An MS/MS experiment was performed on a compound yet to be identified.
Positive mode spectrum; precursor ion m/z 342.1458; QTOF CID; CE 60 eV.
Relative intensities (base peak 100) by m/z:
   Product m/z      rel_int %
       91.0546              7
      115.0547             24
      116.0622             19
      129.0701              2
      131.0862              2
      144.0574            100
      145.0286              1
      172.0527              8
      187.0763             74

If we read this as [M+H]+, the neutral should be 342.1458 - 1.0073 = 341.1385 Da.
Considering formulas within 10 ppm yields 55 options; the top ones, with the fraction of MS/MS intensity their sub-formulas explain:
C15H20FN3O5 -0.5 ppm, 100%
C11H19N9O2S +0.8 ppm, 100%
C18H19N3O4 +2.8 ppm, 100%
C18H20ClN5 -6.4 ppm, 100%
Coverage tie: C18H19N3O4 and C18H20ClN5. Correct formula C18H19N3O4, mass error +2.8 ppm, RDBE 11.
Subformula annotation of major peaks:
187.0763 C12H11O2+, loss of C6H9N3O2
116.0622 C9H8+, loss of C9H12N3O4
115.0547 C9H7+, loss of C9H13N3O4
91.0546 C7H7+, loss of C11H13N3O4; benzyl/tropylium
The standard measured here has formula C18H19N3O4 and structure CC(C)c1ccc2occ(C(=O)N3CCOCC3c3ncon3)c2c1.
